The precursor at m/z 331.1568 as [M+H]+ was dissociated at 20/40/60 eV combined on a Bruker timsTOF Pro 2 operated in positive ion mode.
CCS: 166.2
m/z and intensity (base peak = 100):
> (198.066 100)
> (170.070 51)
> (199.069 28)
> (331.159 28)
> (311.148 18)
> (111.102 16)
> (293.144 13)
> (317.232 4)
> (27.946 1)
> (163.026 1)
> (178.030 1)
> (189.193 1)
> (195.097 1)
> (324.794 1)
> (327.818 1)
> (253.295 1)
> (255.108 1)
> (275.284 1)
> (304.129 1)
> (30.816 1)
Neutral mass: 330.1492. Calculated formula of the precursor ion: C17H20FN4O2+. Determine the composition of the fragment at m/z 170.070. C10H8N3+. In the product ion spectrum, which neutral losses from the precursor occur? FH (hydrogen fluoride) to 311.148. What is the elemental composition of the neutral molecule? C17H19FN4O2. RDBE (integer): 10. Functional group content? amide; alcohol; aniline nitrogen; benzene ring; piperidine. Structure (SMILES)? O=C(c1cccc(Nc2cnccn2)c1)N1CCCC(F)(CO)C1.
